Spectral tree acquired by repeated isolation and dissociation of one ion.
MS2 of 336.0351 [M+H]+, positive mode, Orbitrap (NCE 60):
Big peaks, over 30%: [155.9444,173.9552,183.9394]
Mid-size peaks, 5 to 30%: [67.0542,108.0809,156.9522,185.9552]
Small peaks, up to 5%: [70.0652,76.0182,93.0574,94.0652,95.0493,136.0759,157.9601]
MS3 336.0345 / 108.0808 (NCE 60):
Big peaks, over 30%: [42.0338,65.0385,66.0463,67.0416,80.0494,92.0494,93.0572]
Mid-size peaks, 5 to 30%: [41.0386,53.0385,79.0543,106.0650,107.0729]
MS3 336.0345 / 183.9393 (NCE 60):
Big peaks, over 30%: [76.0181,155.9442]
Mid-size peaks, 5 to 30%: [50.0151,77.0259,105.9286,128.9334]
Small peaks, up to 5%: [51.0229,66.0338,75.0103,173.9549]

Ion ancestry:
C14H15BrN3O2+, minus C7H5BrN2O2 gives C7H10N+
C14H15BrN3O2+, minus C8H12N2O gives C6H3BrNO+
Question: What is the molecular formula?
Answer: C14H14BrN3O2
Question: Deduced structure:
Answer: C(=O)(c1cncc(Br)c1)N1CCCC1c1cc(C)no1
Question: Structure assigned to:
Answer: 3-bromo-5-[2-(3-methyl-1,2-oxazol-5-yl)pyrrolidine-1-carbonyl]pyridine
